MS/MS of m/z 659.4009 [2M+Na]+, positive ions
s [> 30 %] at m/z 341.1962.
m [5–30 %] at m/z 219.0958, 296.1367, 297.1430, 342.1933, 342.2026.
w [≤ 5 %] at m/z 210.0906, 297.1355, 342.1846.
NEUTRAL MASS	318.2056
FORMULA	C17H26N4O2
FRAGMENTS	296.1367 C15H19N3NaO2+
SMILES	Cc1ccc(N2CCCC2)c(C(=O)NCCNC(=O)N(C)C)c1
INSTRUMENT	Bruker timsTOF Pro 2
COLLISION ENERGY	60 eV
CCS	257.0
